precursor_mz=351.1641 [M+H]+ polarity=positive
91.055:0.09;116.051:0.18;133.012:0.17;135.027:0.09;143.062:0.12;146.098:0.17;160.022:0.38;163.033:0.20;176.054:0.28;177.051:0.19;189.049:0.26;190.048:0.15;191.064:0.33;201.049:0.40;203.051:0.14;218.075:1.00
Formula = C20H22N4S
Groups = tertiary amine, benzene ring, thiophene, pyrimidine
Smiles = Nc1nc(CN2CCc3ccccc3C2)nc2sc3c(c12)CCCC3
Instrument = Bruker timsTOF Pro 2
Collision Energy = 60 eV
Ccs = 188.5
